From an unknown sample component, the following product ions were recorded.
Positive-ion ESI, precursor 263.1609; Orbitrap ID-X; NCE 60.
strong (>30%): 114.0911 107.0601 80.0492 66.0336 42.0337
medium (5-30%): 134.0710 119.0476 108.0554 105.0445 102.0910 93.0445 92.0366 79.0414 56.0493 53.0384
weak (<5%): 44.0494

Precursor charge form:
[M+H]+
neutral_monoisotopic_mass:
262.1542
Elemental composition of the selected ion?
C12H19N6O+
Annotate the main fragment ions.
119.0476 C6H5N3+; 114.0911 C6H12NO+; 108.0554 C5H6N3+; 80.0492 C5H6N+; 66.0336 C4H4N+; 56.0493 C3H6N+; 53.0384 C4H5+; 42.0337 C2H4N+
Which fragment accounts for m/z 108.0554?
C5H6N3+
Identify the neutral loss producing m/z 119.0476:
C6H14N3O
Which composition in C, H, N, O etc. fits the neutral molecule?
C12H18N6O
How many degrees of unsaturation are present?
7
Q: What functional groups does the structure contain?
tertiary amine; morpholine; pyrazole
What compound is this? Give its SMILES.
CC1COCCN1Cc1cn(-c2cnn(C)c2)nn1
